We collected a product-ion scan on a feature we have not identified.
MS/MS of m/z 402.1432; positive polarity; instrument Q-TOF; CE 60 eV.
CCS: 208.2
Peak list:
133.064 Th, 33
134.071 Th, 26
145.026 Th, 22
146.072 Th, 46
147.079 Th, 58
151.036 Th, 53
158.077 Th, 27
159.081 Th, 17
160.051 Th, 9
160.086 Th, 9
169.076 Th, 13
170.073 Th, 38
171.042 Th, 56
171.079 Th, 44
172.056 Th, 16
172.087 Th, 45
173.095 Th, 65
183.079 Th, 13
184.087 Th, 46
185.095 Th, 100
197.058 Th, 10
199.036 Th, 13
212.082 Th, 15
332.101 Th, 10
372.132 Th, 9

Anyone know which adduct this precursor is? [M+H]+. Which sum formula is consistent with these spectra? C21H18F3N3O2. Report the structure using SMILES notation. O=C(Nc1ccc2[nH]c(C3CCCO3)nc2c1)C1CC1c1cc(F)c(F)c(F)c1.
